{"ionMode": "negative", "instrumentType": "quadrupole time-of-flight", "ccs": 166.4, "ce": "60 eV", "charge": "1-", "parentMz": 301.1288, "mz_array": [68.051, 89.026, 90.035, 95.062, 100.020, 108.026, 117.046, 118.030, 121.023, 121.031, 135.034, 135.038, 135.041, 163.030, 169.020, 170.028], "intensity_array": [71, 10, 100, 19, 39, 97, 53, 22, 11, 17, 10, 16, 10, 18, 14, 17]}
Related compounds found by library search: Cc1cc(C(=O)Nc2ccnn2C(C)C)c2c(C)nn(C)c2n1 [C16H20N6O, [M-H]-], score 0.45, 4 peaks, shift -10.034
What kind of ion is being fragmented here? [M-H]-
Formula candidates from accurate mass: C8H23N4O6P (+1.8 ppm), C13H17F3N4O (+2.1 ppm), C12H21F3O5 (+6.5 ppm), C18H22O2S (+6.7 ppm), C10H21F3N4OS (-9.1 ppm); 34 CHNOPSFCl formulas within 10 ppm
Give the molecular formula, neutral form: C13H17F3N4O
What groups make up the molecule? amide; secondary amine; piperidine; pyrrolidine; pyrazole; trifluoromethyl
Deduced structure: Cc1cnn(C)c1C(=O)NCC12CNCC1(C(F)(F)F)C2
